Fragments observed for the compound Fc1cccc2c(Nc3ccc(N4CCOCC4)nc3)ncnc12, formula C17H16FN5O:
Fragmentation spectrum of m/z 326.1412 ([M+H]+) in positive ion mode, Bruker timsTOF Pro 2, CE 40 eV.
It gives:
133.0768|7,163.0870|6,239.0737|70,241.0887|6,254.0870|8,255.0995|10,265.0906|5,268.1005|18,280.1002|31,282.1155|27,299.1311|9,326.1416|100
Collision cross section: 180.1
